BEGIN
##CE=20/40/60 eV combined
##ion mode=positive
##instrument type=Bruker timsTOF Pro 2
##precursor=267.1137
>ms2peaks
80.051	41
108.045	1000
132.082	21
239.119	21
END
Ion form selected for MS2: [M+H-NH3]+. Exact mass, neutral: 283.1321. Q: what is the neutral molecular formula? C16H17N3O2. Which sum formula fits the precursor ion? C16H15N2O2+. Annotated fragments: 108.045 C6H6NO+; 80.051 C5H6N+. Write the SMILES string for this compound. Cc1[nH]ccc1C(=O)N1Cc2ccccc2CC1C(N)=O. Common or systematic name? (3S)-2-(2-methyl-1H-pyrrole-3-carbonyl)-1,2,3,4-tetrahydroisoquinoline-3-carboxamide.
